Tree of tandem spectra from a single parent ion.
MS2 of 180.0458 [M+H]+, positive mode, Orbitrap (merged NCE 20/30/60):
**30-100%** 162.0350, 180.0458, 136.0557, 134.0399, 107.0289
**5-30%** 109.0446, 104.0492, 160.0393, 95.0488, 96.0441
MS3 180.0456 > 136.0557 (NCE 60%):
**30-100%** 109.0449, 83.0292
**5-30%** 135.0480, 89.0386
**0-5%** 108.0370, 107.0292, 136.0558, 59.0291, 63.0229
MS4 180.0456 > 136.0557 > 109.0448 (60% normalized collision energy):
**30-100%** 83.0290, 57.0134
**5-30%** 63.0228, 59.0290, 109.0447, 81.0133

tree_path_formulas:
C9H7FNO2+ -(CO2)-> C8H7FN+ -(CHN)-> C7H6F+
Molecular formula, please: C9H6FNO2. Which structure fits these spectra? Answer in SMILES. O=C(O)c1c[nH]c2cccc(F)c12. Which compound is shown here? 4-FLUORO-1H-INDOLE-3-CARBOXYLIC ACID.
